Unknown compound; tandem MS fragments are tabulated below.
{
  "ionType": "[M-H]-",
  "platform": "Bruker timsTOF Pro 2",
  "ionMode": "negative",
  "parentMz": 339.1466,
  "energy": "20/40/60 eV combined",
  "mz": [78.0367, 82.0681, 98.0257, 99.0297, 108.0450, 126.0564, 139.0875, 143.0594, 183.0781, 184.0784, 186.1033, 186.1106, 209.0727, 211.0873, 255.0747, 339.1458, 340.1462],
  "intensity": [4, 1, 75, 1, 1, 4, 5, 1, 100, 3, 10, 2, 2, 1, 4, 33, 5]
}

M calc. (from [M-H]-): 339.1466 + 1.0073 = 340.1539 Da
51 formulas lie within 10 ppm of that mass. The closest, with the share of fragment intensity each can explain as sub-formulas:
C18H20N4O3 +1.0 ppm, 98%
C10H24N6O5S +2.9 ppm, 96%
C12H21N8O2P +4.0 ppm, 96%
Assigned: C18H20N4O3; ppm error +1.0; rings + double bonds 11.
The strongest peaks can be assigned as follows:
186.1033 C11H12N3-, loss of C7H7NO3
183.0781 C8H11N2O3-, loss of C10H8N2
139.0875 C7H11N2O-, loss of C11H8N2O2
126.0564 C6H8NO2-, loss of C12H11N3O
98.0257 C4H4NO2-, loss of C14H15N3O
78.0367 C5H4N-, loss of C13H15N3O3
Our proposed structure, CC(C(=O)N(C)Cc1cc(-c2ccccc2)[nH]n1)N1C(=O)CCC1=O, matches the formula C18H20N4O3.
